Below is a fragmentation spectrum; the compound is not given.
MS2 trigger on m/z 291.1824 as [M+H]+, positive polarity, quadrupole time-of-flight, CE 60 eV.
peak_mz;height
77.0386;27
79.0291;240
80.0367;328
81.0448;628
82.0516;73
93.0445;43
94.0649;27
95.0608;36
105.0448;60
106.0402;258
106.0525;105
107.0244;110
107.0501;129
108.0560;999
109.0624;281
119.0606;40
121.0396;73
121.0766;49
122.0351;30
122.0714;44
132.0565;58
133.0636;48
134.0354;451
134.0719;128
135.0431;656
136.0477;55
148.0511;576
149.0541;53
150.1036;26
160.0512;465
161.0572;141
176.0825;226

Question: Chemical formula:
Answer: C15H22N4O2
Question: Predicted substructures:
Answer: urea; pyrimidine
Question: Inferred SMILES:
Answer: CCOC1CC(NC(=O)Nc2cnc(CC3CC3)nc2)C1
